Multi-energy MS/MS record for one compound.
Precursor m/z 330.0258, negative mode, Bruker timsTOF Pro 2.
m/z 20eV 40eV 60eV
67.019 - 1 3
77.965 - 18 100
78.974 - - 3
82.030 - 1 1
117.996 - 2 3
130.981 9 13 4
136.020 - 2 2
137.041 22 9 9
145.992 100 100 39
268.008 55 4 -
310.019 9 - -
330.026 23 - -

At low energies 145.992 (C4H4NO3S-) dominates the spectrum; 77.965 (NO2S-) does so at high energies.
adduct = [M-H]-
fragments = 145.992 C4H4NO3S-; 137.041 C8H6FO-; 130.981 C4H3O3S-; 77.965 NO2S-
formula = C13H11F2NO5S
smiles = c1cc(F)cc(F)c1C(CC(=O)O)NS(=O)(=O)c1ccoc1
name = (3S)-3-(2,4-difluorophenyl)-3-(furan-3-sulfonamido)propanoic acid
